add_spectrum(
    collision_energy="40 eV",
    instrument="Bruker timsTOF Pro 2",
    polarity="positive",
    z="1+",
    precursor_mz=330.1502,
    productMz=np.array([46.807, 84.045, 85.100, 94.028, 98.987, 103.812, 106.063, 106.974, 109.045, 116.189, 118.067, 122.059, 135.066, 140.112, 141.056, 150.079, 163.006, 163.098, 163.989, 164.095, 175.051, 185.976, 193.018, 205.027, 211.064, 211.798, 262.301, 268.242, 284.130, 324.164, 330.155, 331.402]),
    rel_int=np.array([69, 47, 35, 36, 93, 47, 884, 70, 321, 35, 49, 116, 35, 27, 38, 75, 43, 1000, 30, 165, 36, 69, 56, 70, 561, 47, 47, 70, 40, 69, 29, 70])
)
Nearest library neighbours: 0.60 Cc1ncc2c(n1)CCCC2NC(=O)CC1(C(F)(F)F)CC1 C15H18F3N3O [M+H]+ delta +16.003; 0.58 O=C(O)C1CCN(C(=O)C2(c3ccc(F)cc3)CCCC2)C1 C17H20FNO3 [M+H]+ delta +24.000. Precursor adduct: [M+Na]+. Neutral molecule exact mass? 307.1606. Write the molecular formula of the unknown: C17H25NO2S. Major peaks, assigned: 211.064 C8H14NNaO2S+; 193.018 C7H8NNaO2S+; 163.098 C8H14NNaO+; 163.006 C6H6NNaOS+; 122.059 C7H8NO+; 106.063 C5H9NNa+; 98.987 C2H4NaOS+; 84.045 C4H6NO+. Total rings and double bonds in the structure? 6. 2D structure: Cc1ccc(C)c(CS(=O)C(C)C(=O)NC2CCCC2)c1.
